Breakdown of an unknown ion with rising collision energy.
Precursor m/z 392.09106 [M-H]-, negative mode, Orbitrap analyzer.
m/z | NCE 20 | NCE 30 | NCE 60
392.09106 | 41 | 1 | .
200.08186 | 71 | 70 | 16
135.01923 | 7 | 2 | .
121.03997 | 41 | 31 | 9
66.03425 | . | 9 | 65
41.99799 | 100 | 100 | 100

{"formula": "C20H16ClN5O2", "smiles": "O=C(NCc1cccnc1)c1cccn1Cc1noc(-c2ccc(Cl)cc2)n1", "name": "1-{[5-(4-CHLOROPHENYL)-1,2,4-OXADIAZOL-3-YL]METHYL}-N-[(PYRIDIN-3-YL)METHYL]-1H-PYRROLE-2-CARBOXAMIDE"}
